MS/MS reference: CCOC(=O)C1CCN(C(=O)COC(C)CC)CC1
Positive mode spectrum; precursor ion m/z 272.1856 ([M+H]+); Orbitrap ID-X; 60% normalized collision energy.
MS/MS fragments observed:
84.080=100 C5H10N+, 112.075=48 C6H10NO+, 142.086=19 C7H12NO2+, 82.065=18 C5H8N+, 56.049=10 C3H6N+, 158.118=10 C8H16NO2+, 96.081=9 C6H10N+, 99.044=7 C5H7O2+
